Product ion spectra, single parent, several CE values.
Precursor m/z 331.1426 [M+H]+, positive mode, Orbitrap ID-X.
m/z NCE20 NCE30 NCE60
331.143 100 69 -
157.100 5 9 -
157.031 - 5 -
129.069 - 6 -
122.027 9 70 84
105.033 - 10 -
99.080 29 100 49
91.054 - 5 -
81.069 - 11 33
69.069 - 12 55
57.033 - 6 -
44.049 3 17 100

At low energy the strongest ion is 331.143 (C13H23N4O4S+), but at high energy 44.049 (C2H6N+) outgrows it.
1. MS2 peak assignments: 122.027 C3H8NO2S+; 99.080 C6H11O+; 81.069 C6H9+; 69.069 C5H9+; 44.049 C2H6N+
2. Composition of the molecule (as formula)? C13H22N4O4S
3. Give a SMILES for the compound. CN(CC(=O)Nc1cnn(CC2CCOCC2)c1)S(C)(=O)=O
